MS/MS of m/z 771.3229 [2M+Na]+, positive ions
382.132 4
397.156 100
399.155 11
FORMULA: C20H26N2O3S
INSTRUMENT: Bruker timsTOF Pro 2
COLLISION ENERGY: stepped 20/40/60 eV
CCS: 271.6
